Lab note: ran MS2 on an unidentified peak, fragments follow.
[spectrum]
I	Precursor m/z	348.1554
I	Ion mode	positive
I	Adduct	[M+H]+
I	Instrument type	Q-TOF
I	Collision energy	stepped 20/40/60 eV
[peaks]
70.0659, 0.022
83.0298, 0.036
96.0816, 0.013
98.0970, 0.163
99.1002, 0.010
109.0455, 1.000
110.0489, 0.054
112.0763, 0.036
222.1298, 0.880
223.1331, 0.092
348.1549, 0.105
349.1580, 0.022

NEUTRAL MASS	347.1468
PRECURSOR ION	C18H23FN3OS+
FRAGMENTS	222.1298 C13H17FNO+, 112.0763 C6H10NO+, 109.0455 C7H6F+, 98.0970 C6H12N+
DIAGNOSTIC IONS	109.0455 = fluorobenzyl
FORMULA	C18H22FN3OS
RDBE	9
GROUPS	tertiary amine, benzene ring, piperidine, aryl fluoride
SMILES	Fc1ccccc1COC1CCN(Cc2nnc(C3CC3)s2)CC1
